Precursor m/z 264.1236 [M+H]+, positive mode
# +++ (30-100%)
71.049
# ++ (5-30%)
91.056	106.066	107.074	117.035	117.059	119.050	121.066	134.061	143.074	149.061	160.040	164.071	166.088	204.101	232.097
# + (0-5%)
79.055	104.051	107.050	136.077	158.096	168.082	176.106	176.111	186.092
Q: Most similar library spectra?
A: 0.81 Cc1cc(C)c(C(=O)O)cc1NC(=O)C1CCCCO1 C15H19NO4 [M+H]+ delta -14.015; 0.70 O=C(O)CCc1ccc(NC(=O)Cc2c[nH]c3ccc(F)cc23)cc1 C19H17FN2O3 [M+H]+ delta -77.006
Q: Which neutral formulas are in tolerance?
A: C14H17NO4 (+2.1 ppm), C7H14F5N5 (-2.3 ppm), C15H13N5 (-2.9 ppm), C8H18N5O3P (+6.1 ppm); 15 CHNOPSFCl formulas within 10 ppm
Q: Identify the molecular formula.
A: C14H17NO4
Q: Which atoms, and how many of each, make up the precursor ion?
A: C14H18NO4+
Q: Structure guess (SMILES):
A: C1(C(=O)Nc2cc(C(=O)OC)ccc2C)CCCO1
Q: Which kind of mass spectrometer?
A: Bruker timsTOF Pro 2
Q: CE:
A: 40 eV
Q: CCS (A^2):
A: 161.9
